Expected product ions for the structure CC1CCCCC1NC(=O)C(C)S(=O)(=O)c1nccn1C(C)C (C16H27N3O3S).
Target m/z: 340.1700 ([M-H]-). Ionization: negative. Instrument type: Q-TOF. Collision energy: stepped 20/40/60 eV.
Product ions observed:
short (≤ 5 %):
67.030 [C3H3N2-], 82.017, 93.001 [C2H5O2S-], 130.992 [C3H3N2O2S-], 173.039 [C6H9N2O2S-], 220.182
medium (5–30 %):
129.984 [C3H2N2O2S-], 182.119, 201.070 [C8H13N2O2S-]
tall (> 30 %):
159.024, 340.171 [C16H26N3O3S-]
